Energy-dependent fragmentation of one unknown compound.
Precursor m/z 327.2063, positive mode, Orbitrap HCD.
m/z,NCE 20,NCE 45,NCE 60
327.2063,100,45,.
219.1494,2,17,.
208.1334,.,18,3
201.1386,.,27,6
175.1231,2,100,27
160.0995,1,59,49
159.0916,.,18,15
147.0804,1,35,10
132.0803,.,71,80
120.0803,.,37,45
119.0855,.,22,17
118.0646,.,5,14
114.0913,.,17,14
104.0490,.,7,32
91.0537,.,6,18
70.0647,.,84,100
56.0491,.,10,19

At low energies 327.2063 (C20H27N2O2+) dominates the spectrum; 70.0647 (C4H8N+) does so at high energies.
1. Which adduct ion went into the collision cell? [M+H]+
2. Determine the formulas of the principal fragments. 219.1494 C13H19N2O+, 208.1334 C12H18NO2+, 201.1386 C13H17N2+, 175.1231 C11H15N2+, 160.0995 C10H12N2+, 159.0916 C10H11N2+, 147.0804 C10H11O+, 132.0803 C9H10N+
3. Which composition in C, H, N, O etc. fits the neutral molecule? C20H26N2O2
4. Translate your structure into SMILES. Cc1ccc(OCC(O)CN2CCN(c3ccccc3)CC2)cc1
5. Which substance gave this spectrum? 1-(4-methylphenoxy)-3-(4-phenylpiperazin-1-yl)propan-2-ol
